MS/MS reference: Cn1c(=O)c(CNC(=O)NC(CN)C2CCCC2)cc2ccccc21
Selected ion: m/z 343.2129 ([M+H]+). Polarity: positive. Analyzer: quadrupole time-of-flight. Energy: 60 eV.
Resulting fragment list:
strong (>30%): 144.0813 [C10H10N+] 172.0762 [C11H10NO+]
medium (5-30%): 95.0856 [C7H11+] 103.0546 115.0543 143.0732 [C10H9N+]
weak (<5%): 77.0389 [C6H5+] 112.1123 [C7H14N+] 117.0702 128.0496 [C9H6N+]
CCS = 185.9
